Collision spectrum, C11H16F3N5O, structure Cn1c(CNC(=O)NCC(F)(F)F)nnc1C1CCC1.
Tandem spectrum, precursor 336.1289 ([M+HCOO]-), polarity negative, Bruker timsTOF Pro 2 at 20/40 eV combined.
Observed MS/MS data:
strong (>30%): 270.118 [C11H14F2N5O-] 290.118 290.123 [C11H15F3N5O-]
medium (5-30%): 191.091 191.094 [C9H11N4O-] 191.097 290.131
